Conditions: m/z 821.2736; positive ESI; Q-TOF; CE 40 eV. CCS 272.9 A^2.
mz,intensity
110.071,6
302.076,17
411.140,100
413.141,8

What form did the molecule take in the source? [2M+H]+
Best-fit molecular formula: C20H19FN6OS
Can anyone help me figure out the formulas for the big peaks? 302.076 C15H13FN3OS+; 110.071 C5H8N3+
Enter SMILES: CN(Cc1nc2cc(-c3ccc(F)cc3)sc2c(=O)[nH]1)Cc1nnc2n1CCC2
